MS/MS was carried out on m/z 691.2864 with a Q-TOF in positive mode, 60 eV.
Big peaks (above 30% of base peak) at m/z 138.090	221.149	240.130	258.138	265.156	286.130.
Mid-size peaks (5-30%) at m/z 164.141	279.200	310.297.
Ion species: [2M+H]+. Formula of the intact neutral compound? C14H18F3N5O2. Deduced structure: CN1CC2C(CCCN2C(=O)Nc2cn(C)nc2C(F)(F)F)C1=O.
